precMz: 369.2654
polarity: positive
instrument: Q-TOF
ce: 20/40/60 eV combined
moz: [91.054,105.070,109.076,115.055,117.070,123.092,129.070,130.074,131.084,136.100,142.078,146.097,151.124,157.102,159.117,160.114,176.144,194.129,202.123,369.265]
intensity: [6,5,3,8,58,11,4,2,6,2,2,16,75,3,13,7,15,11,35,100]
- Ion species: [M+H]+
- Which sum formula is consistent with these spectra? C22H32N4O
- Annotated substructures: urea; benzene ring; pyrazole
- Assigned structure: Cc1nn(C)c(C)c1CC(C)NC(=O)N1CCc2ccccc2C(C)(C)C1
